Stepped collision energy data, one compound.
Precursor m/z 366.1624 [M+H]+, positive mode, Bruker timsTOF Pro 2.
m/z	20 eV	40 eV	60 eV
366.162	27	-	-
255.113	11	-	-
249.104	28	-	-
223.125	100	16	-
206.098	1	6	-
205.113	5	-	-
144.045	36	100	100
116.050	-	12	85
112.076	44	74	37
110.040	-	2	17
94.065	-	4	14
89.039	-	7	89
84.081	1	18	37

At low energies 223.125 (C12H16FN2O+) dominates the spectrum; 144.045 (C9H6NO+) does so at high energies.
Question: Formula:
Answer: C21H20FN3O2
Question: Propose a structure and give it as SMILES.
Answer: c1cccc2[nH]c(C(=O)N3CCC(C(=O)Nc4ccc(F)cc4)CC3)cc12
